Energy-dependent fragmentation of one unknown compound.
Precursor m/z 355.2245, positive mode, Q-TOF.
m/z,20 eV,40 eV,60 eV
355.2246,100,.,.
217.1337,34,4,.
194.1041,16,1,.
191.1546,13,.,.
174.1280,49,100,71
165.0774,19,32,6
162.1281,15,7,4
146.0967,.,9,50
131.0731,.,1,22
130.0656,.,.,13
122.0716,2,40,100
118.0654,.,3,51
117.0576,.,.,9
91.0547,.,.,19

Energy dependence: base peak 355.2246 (C19H27N6O+) at low CE -> 122.0716 (C6H8N3+) at high CE.
{"adduct": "[M+H]+", "formula": "C19H26N6O", "smiles": "O=C(NCc1ccccc1N1CCCCC1)NC1CCCn2ncnc21"}
